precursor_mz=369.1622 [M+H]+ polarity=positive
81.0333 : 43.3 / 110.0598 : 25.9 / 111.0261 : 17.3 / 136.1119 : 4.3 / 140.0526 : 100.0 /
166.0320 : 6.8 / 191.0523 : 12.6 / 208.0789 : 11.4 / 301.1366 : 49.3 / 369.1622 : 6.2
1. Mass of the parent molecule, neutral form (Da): 368.1558
2. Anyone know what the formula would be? C21H24N2O2S
3. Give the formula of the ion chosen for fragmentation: C21H25N2O2S+
4. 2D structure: O=C(NCCCc1ccccc1)N(CCc1cccs1)Cc1ccco1
5. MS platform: Orbitrap ID-X
6. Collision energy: NCE 20
